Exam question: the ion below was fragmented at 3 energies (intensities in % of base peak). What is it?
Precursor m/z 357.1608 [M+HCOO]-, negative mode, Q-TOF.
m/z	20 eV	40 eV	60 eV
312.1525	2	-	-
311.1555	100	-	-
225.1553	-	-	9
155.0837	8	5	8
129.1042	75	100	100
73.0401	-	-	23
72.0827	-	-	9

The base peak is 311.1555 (C14H23N4O2S-) when the collision energy is low and 129.1042 (C6H13N2O-) when it is high.
Question: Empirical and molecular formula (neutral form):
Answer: C14H24N4O2S
Question: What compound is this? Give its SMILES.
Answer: CCC(NC(=O)NCC(=O)NCC(C)C)c1nc(C)cs1
Question: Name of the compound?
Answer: 2-({[1-(4-methyl-1,3-thiazol-2-yl)propyl]carbamoyl}amino)-N-(2-methylpropyl)acetamide
